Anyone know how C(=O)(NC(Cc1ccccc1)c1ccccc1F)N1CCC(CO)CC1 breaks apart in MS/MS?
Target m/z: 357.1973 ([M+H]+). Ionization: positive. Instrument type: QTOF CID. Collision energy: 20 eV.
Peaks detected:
98.097 2 C6H12N+
116.108 100 C6H14NO+
142.087 8 C7H12NO2+
159.113 15 C7H15N2O2+
199.092 13 C14H12F+
357.198 58 C21H26FN2O2+
Ion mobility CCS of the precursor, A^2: 183.9
